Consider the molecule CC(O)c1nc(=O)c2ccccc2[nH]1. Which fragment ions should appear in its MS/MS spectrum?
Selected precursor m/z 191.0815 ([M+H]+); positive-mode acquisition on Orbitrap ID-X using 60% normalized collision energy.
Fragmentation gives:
> ion at 54.0336, 81.3
> ion at 55.0177, 15.2
> ion at 65.0383, 45.7
> ion at 77.0383, 14.6
> ion at 92.0492, 100.0
> ion at 95.0489, 19.7
> ion at 120.0442, 35.3
> ion at 130.0399, 16.6
> ion at 130.0650, 35.1
> ion at 132.0442, 15.4
> ion at 155.0601, 34.2
> ion at 173.0710, 35.9
